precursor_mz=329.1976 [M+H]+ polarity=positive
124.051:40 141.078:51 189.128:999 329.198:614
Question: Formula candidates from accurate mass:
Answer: C18H24N4O2 (+1.2 ppm), C17H28O6 (+5.3 ppm), C11H29N4O5P (+8.4 ppm), C16H23F3N4 (+8.7 ppm); 31 CHNOPSFCl formulas within 10 ppm
Question: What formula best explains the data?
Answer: C18H24N4O2
Question: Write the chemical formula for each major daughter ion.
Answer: 189.128 C13H17O+, 141.078 C5H9N4O+, 124.051 C5H6N3O+
Question: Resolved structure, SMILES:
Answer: CCC(NC(=O)CCn1cncn1)c1ccc2c(c1)CC(C)(C)O2
Question: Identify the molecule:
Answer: N-[1-(2,2-dimethyl-2,3-dihydro-1-benzofuran-5-yl)propyl]-3-(1H-1,2,4-triazol-1-yl)propanamide
Question: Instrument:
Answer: Bruker timsTOF Pro 2
Question: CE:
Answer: 20 eV
Question: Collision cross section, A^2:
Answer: 175.8
